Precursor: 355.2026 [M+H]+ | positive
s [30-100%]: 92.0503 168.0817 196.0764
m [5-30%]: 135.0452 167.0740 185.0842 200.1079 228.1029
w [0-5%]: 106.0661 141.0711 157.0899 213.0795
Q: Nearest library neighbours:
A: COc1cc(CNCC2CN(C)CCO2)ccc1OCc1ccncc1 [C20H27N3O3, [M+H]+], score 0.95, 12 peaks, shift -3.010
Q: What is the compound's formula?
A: C21H26N2O3
Q: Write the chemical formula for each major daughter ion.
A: 228.1029 C14H14NO2+, 200.1079 C13H14NO+, 196.0764 C13H10NO+, 185.0842 C12H11NO+, 168.0817 C12H10N+, 167.0740 C12H9N+, 135.0452 C8H7O2+, 92.0503 C6H6N+
Q: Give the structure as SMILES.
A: COc1cc(CN2CC(C3CCOC3)C2)ccc1OCc1ccncc1
Q: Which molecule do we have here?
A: 4-[(2-methoxy-4-{[3-(oxolan-3-yl)azetidin-1-yl]methyl}phenoxy)methyl]pyridine
Q: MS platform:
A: Bruker timsTOF Pro 2
Q: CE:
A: 40 eV
Q: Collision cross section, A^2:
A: 185.4
